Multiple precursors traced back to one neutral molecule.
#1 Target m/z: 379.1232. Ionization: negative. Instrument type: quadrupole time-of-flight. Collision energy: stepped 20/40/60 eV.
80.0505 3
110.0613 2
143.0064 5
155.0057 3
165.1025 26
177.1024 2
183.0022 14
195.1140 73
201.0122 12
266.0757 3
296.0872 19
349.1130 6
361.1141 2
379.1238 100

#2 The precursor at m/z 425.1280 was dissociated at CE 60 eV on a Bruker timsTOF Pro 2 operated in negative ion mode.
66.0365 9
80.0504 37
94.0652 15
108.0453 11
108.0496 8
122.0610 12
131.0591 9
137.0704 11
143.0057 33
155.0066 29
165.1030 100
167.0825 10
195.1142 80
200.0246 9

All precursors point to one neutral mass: 380.1305 from 379.1232 as [M-H]-; 380.1298 from 425.1280 as [M+HCOO]-.
1. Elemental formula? C19H22ClFN2O3
2. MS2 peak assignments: from the [M-H]- precursor, 349.1130 C18H19ClFN2O2-, 296.0872 C15H16ClFNO2-, 195.1140 C10H15N2O2-, 183.0022 C9H5ClFO-, 165.1025 C9H13N2O-
3. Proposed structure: C1(C(=O)NC2CC2)CC2OCCC2N1C(=O)CCc1ccc(Cl)c(F)c1
